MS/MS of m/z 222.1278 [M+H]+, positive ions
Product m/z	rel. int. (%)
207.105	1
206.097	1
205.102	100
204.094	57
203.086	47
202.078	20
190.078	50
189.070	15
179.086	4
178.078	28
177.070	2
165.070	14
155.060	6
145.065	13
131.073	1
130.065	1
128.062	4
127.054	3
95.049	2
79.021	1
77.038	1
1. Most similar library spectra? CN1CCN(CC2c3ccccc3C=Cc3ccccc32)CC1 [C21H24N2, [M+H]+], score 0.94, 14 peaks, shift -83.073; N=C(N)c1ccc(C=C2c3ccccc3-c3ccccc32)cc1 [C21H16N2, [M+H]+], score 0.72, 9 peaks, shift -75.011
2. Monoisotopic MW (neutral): 221.1204
3. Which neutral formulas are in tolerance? C16H15N (+0.3 ppm), C6H13F2N7 (+2.1 ppm), C8H19N3O2S (+3.3 ppm), C13H16FNO (-4.8 ppm)
4. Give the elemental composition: C16H15N
5. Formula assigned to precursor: C16H16N+
6. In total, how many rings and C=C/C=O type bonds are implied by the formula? 10
7. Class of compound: Dibenzocycloheptenes
8. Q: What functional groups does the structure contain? secondary amine, benzene ring
9. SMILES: CC12NC(Cc3ccccc31)c1ccccc12
10. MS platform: Orbitrap ID-X
11. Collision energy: NCE 60
